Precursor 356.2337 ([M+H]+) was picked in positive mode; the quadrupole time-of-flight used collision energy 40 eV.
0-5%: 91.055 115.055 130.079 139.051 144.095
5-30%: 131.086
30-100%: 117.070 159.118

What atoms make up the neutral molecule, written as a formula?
C21H29N3O2
Canonical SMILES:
CC(C)c1noc(CCCC(=O)NC2c3ccccc3CCC2(C)C)n1
